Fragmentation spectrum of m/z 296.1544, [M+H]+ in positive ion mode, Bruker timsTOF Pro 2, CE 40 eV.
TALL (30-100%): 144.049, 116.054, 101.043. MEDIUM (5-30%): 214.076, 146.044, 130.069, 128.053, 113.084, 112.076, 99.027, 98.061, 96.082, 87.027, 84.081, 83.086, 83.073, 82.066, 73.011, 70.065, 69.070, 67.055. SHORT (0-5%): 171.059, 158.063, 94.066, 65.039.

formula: C13H21N5OS
smiles: O=C1NCCCCC1Sc1nnnn1C1CCCCC1
